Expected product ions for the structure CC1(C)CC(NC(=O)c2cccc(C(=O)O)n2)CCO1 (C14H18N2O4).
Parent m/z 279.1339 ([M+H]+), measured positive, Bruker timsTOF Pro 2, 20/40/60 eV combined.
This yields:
223.0722 329 C10H11N2O4+
205.0607 330 C10H9N2O3+
193.0615 450 C9H9N2O3+
167.0455 872 C7H7N2O3+
150.0194 344 C7H4NO3+
149.0349 233 C7H5N2O2+
122.0244 893 C6H4NO2+
121.0401 151 C6H5N2O+
113.0965 332 C7H13O+
95.0860 999 C7H11+
94.0297 217 C5H4NO+
69.0708 132 C5H9+
